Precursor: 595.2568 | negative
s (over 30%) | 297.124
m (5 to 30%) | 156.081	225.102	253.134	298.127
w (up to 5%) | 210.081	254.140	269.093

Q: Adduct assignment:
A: [2M-H]-
Q: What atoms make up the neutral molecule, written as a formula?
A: C17H18N2O3
Q: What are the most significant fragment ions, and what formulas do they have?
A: 297.124 C17H17N2O3-; 269.093 C15H13N2O3-; 253.134 C16H17N2O-; 225.102 C14H13N2O-; 156.081 C11H10N-
Q: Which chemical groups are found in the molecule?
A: carboxylic acid, amide, benzene ring, pyridine
Q: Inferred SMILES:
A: Cc1ccc2cc(C(=O)NC3(C(=O)O)CCC3)c(C)nc2c1
Q: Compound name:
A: 1-(2,7-dimethylquinoline-3-amido)cyclobutane-1-carboxylic acid
Q: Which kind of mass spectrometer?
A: Bruker timsTOF Pro 2
Q: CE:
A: 40 eV
Q: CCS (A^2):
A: 242.9
